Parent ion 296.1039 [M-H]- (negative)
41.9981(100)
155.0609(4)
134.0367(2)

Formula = C16H15N3O3
Diagnostic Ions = 41.9981 = cyanate
Groups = carboxylic acid, amide, pyridine
Smiles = O=C(NCC1(C(=O)O)CC1)c1ccc(-c2ccccn2)nc1
Instrument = Orbitrap ID-X
Collision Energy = 60% (normalized)
